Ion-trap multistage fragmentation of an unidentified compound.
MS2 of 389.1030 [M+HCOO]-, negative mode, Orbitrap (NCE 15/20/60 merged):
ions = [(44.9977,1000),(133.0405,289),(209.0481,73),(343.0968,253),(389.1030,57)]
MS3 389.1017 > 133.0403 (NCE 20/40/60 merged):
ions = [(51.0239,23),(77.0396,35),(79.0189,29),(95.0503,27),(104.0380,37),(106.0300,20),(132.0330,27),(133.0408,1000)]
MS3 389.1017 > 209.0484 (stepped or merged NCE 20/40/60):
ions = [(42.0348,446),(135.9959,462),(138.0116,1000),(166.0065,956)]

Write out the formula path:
C18H18ClN4O4- -(C11H13ClN2O3)-> C7H5N2O-
C18H18ClN4O4- -(C8H8N2O3)-> C10H10ClN2O-
formula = C17H17ClN4O2
smiles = O=C(NCCn1cc(-c2ccoc2)cn1)NCc1ccc(Cl)cc1
